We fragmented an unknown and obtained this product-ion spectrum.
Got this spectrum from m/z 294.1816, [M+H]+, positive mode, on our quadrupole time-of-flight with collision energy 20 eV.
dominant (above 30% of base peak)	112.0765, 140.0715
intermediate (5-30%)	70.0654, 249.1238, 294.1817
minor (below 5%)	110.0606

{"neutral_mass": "293.1739", "precursor_ion": "C15H24N3O3+", "fragments": "249.1238 C13H17N2O3+, 140.0715 C7H10NO2+, 112.0765 C6H10NO+", "neutral_losses": "C2H7N (dimethylamine or ethylamine) to 249.1238", "diagnostic_ions": "70.0654 = pyrrolinium (proline/pyrrolidine immonium)", "formula": "C15H23N3O3", "rdbe": "6", "groups": "amide; tertiary amine; pyrrolidine; furan", "smiles": "CC(=O)N1CCCC1C(=O)NCC(c1ccco1)N(C)C"}
